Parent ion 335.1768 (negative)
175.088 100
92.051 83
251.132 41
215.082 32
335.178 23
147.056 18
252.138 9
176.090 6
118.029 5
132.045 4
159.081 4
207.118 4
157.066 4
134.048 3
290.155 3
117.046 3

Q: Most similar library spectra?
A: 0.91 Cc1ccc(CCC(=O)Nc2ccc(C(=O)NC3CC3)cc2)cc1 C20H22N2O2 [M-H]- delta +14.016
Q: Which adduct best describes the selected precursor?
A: [M-H]-
Q: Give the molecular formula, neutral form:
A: C21H24N2O2
Q: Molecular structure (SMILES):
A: Cc1ccc(CCC(=O)Nc2ccc(C(=O)NC3CC3)cc2)c(C)c1
Q: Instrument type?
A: Bruker timsTOF Pro 2
Q: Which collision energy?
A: 40 eV
Q: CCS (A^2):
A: 199.9
